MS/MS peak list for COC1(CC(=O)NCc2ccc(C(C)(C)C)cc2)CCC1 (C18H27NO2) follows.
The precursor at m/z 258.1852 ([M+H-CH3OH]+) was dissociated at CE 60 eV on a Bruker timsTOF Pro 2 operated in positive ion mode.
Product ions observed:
strong, > 30 %: m/z 117.0702 [C9H9+]
medium, 5–30 %: m/z 91.0543 [C7H7+] 104.0622 105.0701 115.0546 [C9H7+] 119.0861 [C9H11+] 131.0858 [C10H11+] 132.0937 [C10H12+]
weak, ≤ 5 %: m/z 77.0386 [C6H5+] 79.0543 [C6H7+] 103.0542
Collision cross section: 172.8
